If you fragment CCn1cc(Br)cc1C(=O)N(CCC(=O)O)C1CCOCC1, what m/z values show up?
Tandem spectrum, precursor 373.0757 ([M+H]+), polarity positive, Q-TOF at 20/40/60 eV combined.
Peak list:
large: 199.972 [C7H7BrNO+]. medium: 171.940 [C5H3BrNO+]	143.945 [C4H3BrN+]. small: 93.058 [C6H7N+]	373.076 [C15H22BrN2O4+]	114.092 [C6H12NO+]	171.976 [C6H7BrN+].
Collision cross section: 177.1
